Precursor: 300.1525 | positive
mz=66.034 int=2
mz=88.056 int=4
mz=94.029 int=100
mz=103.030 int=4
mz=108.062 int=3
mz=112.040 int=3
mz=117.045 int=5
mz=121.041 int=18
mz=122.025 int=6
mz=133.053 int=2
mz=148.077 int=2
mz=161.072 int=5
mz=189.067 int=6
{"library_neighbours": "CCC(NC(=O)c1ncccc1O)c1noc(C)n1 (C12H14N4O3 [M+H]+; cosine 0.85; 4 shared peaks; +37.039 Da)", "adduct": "[M+H]+", "formula": "C14H19F2N3O2", "fragments": "189.067 C10H9N2O2+; 122.025 C6H4NO2+; 117.045 C7H5N2+; 94.029 C5H4NO+; 88.056 C4H7FN+", "groups": "amide; tertiary amine; pyridine; piperazine", "smiles": "CCC1CN(C(=O)c2cccc(=O)[nH]2)CCN1CC(F)F", "instrument": "Bruker timsTOF Pro 2", "collision_energy": "60 eV", "ccs": "164.9"}
